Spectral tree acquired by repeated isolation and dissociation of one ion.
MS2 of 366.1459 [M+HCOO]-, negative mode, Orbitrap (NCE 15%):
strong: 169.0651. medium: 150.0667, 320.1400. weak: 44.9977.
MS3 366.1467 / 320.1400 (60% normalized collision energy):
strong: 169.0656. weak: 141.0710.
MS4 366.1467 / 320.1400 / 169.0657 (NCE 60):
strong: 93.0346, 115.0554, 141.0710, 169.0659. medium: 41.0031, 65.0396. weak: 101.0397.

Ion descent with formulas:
C20H20N3O4-, minus CH2O2 gives C19H18N3O2-, minus C7H9N3O gives C12H9O-
formula	C19H19N3O2
smiles	c1c(C(=O)NCCOc2ccccc2-c2ccccc2)n[nH]c1C
